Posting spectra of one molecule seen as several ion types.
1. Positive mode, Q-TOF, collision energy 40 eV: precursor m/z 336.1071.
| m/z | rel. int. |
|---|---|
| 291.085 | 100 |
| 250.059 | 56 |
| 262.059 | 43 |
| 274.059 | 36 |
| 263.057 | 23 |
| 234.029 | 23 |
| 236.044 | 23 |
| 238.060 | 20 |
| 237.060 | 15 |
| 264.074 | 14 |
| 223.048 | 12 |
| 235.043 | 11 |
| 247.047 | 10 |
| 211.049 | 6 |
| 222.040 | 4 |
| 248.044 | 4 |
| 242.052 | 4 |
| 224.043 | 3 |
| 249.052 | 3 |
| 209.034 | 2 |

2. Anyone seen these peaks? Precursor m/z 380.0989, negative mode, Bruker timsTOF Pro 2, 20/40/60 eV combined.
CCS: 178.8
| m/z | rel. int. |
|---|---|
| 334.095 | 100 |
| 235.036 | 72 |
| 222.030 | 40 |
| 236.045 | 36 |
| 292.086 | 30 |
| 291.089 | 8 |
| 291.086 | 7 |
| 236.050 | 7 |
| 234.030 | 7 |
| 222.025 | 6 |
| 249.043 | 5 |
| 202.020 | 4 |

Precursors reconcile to 335.0998 from 336.1071 as [M+H]+; 335.1007 from 380.0989 as [M+HCOO]-.
Formula	C15H12F3N5O
Fragments	from the [M+H]+ precursor, 291.085 C14H10F3N4+; 274.059 C14H7F3N3+; 262.059 C13H7F3N3+; 250.059 C12H7F3N3+; 234.029 C11H3F3N3+
Smiles	N#Cc1cnc2c(F)c(F)c(F)cc2c1N1CCNC(C(N)=O)C1
Name	4-(3-cyano-6,7,8-trifluoroquinolin-4-yl)piperazine-2-carboxamide
